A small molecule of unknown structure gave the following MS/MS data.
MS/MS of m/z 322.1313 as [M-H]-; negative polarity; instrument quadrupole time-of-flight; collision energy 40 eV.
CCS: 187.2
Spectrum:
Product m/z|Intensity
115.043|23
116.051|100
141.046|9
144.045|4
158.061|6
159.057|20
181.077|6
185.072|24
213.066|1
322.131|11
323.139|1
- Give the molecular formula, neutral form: C17H17N5O2
- Molecular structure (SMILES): Cn1cc(N2CCC(NC(=O)c3ccc4cc[nH]c4c3)C2=O)cn1
- Which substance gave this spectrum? N-[1-(1-methyl-1H-pyrazol-4-yl)-2-oxopyrrolidin-3-yl]-1H-indole-6-carboxamide
